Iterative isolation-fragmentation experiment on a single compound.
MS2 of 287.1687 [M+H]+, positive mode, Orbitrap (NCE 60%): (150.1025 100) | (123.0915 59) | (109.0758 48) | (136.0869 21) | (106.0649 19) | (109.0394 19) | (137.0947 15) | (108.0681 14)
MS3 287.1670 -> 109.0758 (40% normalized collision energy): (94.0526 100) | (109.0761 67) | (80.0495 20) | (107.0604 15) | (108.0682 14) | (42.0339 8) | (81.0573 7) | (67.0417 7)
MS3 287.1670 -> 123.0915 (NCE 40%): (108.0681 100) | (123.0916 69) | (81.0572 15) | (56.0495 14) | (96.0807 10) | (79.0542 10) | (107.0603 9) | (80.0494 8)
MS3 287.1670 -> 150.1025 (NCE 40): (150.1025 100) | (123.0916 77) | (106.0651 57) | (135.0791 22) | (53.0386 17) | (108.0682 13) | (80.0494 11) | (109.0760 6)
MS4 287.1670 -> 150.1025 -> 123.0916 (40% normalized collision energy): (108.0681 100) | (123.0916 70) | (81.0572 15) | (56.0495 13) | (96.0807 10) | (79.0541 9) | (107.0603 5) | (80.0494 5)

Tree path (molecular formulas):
C13H21F2N4O+ -(C7H12F2N2O)-> C6H9N2+
C13H21F2N4O+ -(C5H9F2NO)-> C8H12N3+ -(CHN)-> C7H11N2+
formula: C13H20F2N4O
smiles: CCc1cc(N2CCN(CC(F)(F)CO)CC2)ncn1
